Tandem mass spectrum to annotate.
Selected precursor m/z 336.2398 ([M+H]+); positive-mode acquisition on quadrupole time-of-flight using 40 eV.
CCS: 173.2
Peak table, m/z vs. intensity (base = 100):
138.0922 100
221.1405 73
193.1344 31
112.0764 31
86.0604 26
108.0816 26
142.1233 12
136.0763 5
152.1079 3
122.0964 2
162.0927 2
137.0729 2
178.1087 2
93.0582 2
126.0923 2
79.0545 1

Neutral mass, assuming [M+H]+: 336.2398 - 1.0073 = 335.2325 Da.
Considering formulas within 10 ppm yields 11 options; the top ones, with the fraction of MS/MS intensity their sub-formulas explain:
C17H29N5O2 +1.2 ppm, 100%
C15H28F3N5 +8.5 ppm, 87%
C12H27F2N9 -9.6 ppm, 76%
The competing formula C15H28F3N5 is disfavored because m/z 162.0927, explained by C17H29N5O2 as C10H12NO+, is not a subformula ion of it.
Chosen: C17H29N5O2. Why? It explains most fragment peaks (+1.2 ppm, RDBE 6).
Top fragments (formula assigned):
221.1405 C11H17N4O+, loss of C6H13NO
193.1344 C11H17N2O+, loss of C6H13N3O
142.1233 C8H16NO+, loss of C9H14N4O
138.0922 C8H12NO+, loss of C9H18N4O
112.0764 C6H10NO+, loss of C11H20N4O
108.0816 C7H10N+, loss of C10H20N4O2
86.0604 C4H8NO+, loss of C13H22N4O
Portions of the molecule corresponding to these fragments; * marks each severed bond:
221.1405 *CCN(C)C(=O)C1CCc2nnn(C)c2C1
142.1233 *CCN1CCOC(C)(C)C1
112.0764 *N1CCOC(C)(C)C1
86.0604 *CCN(C)C(*)=O
Taken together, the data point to CN(CCN1CCOC(C)(C)C1)C(=O)C1CCc2nnn(C)c2C1 (C17H29N5O2).
